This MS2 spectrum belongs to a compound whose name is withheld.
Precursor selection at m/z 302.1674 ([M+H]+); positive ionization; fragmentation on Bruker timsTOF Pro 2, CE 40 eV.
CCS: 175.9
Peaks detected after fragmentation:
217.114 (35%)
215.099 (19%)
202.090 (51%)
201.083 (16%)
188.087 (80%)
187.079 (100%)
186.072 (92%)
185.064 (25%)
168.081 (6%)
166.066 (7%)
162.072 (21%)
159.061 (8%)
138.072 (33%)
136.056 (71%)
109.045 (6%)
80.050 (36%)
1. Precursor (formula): C17H21FN3O+
2. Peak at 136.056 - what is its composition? C8H7FN+
3. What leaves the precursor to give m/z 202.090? C5H10NO
4. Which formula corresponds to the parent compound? C17H20FN3O
5. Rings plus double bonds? 9
6. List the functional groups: urea; benzene ring; pyridine; aryl fluoride
7. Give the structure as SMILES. CC(C)NC(=O)N(C)C(c1ccc(F)cc1)c1cccnc1
